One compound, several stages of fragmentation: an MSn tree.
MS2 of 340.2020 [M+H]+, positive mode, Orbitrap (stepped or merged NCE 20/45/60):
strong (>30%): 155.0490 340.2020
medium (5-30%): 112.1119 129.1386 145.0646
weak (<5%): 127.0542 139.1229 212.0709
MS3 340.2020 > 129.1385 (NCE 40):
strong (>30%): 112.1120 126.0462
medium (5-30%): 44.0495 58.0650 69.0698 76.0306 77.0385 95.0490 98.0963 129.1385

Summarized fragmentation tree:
C20H26N3O2+ -(C13H9NO2)-> C7H17N2+
{"formula": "C20H25N3O2", "smiles": "CN1CCC(CNC(=O)CNC(=O)c2ccc3ccccc3c2)CC1"}
